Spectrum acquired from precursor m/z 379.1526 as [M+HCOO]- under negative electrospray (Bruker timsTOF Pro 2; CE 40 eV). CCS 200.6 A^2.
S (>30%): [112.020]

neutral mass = 334.1554
candidate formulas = C14H23FN2O6 (+1.1 ppm), C15H19FN6O2 (-2.9 ppm), C23H20F2 (+3.3 ppm), C9H24ClFN6O4 (+3.7 ppm), C20H24F2S (-6.8 ppm); 49 CHNOPSFCl formulas within 10 ppm
formula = C15H19FN6O2
fragments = 112.020 C5H3FNO-
groups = amide; tertiary amine; pyridine; aryl fluoride
smiles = C1c2nnc(C)n2CC(C(=O)NCCOc2ncccc2F)N1C
